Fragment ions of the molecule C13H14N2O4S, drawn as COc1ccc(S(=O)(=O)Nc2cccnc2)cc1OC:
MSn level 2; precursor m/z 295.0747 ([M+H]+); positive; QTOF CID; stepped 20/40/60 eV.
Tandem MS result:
Medium (5-30%)	67.0416, 93.0451 [C5H5N2+], 157.0071 [C5H5N2O2S+]
Tall (>30%)	295.0752 [C13H15N2O4S+], 94.0529 [C5H6N2+]
